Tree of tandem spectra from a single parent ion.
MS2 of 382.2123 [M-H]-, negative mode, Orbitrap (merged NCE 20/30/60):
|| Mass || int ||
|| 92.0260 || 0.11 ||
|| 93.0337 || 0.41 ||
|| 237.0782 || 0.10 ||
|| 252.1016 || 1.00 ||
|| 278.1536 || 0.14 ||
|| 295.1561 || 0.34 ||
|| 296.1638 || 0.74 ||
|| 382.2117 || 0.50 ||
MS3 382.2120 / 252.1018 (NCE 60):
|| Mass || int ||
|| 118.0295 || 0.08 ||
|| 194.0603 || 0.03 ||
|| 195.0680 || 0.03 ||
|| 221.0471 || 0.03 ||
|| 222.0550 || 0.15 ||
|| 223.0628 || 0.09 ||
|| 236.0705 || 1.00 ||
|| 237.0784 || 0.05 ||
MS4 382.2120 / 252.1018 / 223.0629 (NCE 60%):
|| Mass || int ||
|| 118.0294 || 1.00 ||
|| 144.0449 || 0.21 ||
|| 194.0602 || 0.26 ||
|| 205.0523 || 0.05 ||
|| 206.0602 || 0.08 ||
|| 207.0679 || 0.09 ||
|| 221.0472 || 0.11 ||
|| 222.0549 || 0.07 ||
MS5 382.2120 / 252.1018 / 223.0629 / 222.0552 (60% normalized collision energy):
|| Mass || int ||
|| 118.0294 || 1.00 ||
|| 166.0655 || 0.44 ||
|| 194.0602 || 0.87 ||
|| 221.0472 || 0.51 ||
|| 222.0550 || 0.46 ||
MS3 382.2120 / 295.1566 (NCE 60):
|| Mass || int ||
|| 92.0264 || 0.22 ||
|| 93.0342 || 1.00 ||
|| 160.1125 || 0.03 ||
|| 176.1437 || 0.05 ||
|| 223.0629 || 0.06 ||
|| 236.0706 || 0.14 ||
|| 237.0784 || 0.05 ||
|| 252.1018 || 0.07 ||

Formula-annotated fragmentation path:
C22H28N3O3-, minus C6H14N2O gives C16H14NO2-, minus C2H5 gives C14H9NO2-, minus H gives C14H8NO2-
C22H28N3O3-, minus C3H7N2O gives C19H21NO2-
Question: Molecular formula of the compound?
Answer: C22H29N3O3
Question: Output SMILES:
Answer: O=C(Nc1c(C(C)C)cccc1C(C)C)c1ccc(OC(C)C(=O)NN)cc1
